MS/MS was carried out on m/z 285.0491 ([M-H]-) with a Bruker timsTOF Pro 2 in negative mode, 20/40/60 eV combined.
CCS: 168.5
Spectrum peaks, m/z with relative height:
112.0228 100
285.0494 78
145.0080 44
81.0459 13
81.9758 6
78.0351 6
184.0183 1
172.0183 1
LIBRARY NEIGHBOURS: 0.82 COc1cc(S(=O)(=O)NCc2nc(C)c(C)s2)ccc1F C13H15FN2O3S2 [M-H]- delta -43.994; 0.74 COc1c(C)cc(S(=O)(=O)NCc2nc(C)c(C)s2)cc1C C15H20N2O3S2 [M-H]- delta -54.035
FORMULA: C10H14N4O2S2
SMILES: Cc1nc(CNS(=O)(=O)c2cnn(C)c2)sc1C
NAME: N-[(4,5-dimethyl-1,3-thiazol-2-yl)methyl]-1-methyl-1H-pyrazole-4-sulfonamide
